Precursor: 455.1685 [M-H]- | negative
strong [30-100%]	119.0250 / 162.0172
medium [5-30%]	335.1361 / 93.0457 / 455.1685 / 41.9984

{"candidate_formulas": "C20H30FN4O3PS (-0.5 ppm), C15H30F5N4O2PS (+2.3 ppm), C26H29FO4S (-2.8 ppm), C24H23F3N4O2 (-3.4 ppm); 123 CHNOPSFCl formulas within 5 ppm", "formula": "C24H23F3N4O2", "precursor_ion": "C24H22F3N4O2-", "name": "1-Piperidinecarboxamide, N-3-pyridinyl-4-[3-[5-(trifluoromethyl)-2-pyridinyl]oxy]phenyl]methyl]-", "smiles": "O=C(Nc1cccnc1)N1CCC(Cc2cccc(Oc3ccc(C(F)(F)F)cn3)c2)CC1", "instrument": "Orbitrap ID-X", "collision_energy": "NCE 45"}
